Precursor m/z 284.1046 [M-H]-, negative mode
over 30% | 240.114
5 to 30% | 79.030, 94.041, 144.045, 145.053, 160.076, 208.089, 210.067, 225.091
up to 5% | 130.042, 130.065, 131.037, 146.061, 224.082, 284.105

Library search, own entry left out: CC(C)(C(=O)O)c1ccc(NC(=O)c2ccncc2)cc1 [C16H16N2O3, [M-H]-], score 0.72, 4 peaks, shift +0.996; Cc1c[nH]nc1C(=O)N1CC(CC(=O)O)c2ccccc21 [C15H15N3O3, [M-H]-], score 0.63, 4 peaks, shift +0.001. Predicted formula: C15H15N3O3. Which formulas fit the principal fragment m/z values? 240.114 C14H14N3O-, 210.067 C12H8N3O-, 208.089 C13H10N3-, 160.076 C10H10NO-, 145.053 C9H7NO-, 144.045 C9H6NO-, 94.041 C4H4N3-, 79.030 C4H3N2-. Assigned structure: COc1cccc2c1CCN(c1ncncc1C(=O)O)C2. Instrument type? Bruker timsTOF Pro 2. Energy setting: 20/40/60 eV combined. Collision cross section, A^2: 236.3.
